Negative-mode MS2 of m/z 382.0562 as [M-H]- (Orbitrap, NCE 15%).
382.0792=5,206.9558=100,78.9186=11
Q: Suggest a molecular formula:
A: C19H18BrN3O
Q: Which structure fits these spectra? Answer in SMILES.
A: c1cccc(C(CCC)NC(=O)C(C#N)=Cc2cccc(Br)n2)c1
